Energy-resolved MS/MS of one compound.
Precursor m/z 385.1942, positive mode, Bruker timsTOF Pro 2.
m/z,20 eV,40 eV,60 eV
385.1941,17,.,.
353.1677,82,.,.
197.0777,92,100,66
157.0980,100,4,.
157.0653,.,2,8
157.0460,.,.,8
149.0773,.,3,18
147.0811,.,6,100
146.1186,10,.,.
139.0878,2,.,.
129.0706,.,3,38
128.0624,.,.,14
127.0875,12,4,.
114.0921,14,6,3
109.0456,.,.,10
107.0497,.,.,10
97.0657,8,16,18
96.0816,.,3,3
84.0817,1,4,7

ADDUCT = [M+H]+
FORMULA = C19H26F2N2O4
SMILES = COC1(CNC(=O)NC2CCCc3cc(OC(F)F)ccc32)CCOCC1
